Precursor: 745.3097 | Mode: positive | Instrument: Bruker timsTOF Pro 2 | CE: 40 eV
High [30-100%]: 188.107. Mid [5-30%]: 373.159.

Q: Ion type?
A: [2M+H]+
Q: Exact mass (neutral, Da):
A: 372.1508
Q: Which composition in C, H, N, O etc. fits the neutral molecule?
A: C20H24N2O3S
Q: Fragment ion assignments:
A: 188.107 C12H14NO+
Q: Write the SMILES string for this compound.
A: Cc1ccc(C)c(S(=O)(=O)NC(CN2CCCC2=O)c2ccccc2)c1
